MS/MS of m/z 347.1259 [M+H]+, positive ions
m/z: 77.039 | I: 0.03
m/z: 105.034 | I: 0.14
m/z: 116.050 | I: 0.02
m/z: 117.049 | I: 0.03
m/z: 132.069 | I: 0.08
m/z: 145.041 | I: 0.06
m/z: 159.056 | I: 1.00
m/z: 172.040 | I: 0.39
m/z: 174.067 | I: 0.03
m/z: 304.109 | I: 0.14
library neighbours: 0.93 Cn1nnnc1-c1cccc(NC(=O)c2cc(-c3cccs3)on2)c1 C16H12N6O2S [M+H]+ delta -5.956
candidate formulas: C18H14N6O2 (+2.3 ppm), C22H18O4 (-5.4 ppm), C20H23ClOS (+8.1 ppm), C13H12F2N10 (-8.2 ppm), C10H21F2N4O5P (-9.1 ppm); 88 CHNOPSFCl formulas within 10 ppm
formula: C18H14N6O2
fragments: 172.040 C10H6NO2+; 159.056 C9H7N2O+; 105.034 C7H5O+
diagnostic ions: 77.039 = phenyl
smiles: c1ccc(-c2cc(C(=O)Nc3cccc(-c4nnnn4C)c3)no2)cc1
instrument: Bruker timsTOF Pro 2
collision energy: 40 eV
ccs: 190.8
